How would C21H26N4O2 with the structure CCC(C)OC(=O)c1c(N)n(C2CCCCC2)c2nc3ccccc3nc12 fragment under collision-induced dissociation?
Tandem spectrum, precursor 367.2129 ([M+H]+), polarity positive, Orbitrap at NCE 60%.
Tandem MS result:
55.0541(4%) 83.0853(2%)
156.0555(6%) 183.0666(9%)
211.0616(78%) 229.0721(100%)
